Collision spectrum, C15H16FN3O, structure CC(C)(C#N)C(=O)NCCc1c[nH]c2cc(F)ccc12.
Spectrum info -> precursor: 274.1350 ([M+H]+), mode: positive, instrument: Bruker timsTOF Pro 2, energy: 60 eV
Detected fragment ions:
strong (>30%): 109.0457 115.0550 133.0455 135.0488 161.0641 162.0716
medium (5-30%): 135.0611 145.0455
